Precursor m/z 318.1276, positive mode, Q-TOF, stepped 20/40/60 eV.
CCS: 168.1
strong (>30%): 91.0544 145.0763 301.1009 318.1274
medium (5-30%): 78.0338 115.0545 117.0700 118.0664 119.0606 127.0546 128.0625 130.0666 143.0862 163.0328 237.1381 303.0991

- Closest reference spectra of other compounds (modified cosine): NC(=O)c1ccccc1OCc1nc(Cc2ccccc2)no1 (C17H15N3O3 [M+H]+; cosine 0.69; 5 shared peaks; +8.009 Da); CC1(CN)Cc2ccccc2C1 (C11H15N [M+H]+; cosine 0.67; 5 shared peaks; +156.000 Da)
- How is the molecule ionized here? [M+H]+
- Chemical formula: C16H19N3O2S
- What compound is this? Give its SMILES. NS(=O)(=O)c1cccnc1N1CCC(Cc2ccccc2)C1
